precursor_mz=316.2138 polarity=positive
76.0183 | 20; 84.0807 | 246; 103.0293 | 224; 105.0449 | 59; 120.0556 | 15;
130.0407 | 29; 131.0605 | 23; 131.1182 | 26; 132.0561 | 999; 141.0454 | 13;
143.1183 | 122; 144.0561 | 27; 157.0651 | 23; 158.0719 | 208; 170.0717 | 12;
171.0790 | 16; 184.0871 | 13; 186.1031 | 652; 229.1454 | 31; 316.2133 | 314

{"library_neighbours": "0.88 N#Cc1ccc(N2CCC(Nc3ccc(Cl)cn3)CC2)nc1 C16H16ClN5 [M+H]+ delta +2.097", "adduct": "[M+H]+", "candidate_formulas": "C9H27ClFN9 (+1.0 ppm), C17H25N5O (+1.9 ppm), C16H30ClN3O (-3.9 ppm), C11H27F2N5O3 (-5.3 ppm), C12H25F4N5 (+6.1 ppm); 10 CHNOPSFCl formulas within 10 ppm", "formula": "C17H25N5O", "diagnostic_ions": "84.0807 = tetrahydropyridinium (piperidine type)", "smiles": "CC(C)NC(=O)CN(C)C1CCN(c2ccc(C#N)cn2)CC1", "instrument": "Bruker timsTOF Pro 2", "collision_energy": "stepped 20/40/60 eV", "ccs": "186.6"}
